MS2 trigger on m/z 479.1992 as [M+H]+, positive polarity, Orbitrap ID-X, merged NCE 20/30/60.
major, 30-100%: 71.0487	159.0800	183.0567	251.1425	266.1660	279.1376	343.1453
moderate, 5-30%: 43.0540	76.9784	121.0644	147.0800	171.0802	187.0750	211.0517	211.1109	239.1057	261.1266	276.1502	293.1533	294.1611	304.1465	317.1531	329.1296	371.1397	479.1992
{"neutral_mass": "478.1922", "precursor_ion": "C26H33ClFO5+", "fragments": "343.1453 C21H24ClO2+; 279.1376 C19H19O2+; 266.1660 C19H22O+; 159.0800 C11H11O+; 71.0487 C4H7O+", "formula": "C26H32ClFO5", "rdbe": "10", "class": "Steroids and steroid derivatives / Pregnane steroids", "groups": "ester, ketone, steroid-type tetracycle", "smiles": "C12CCC3=CC(=O)C=CC3(C)C1(F)C(=O)CC1(C)C2CC(C)C1(OC(=O)CCC)C(=O)CCl", "name": "clobetasone butyrate"}
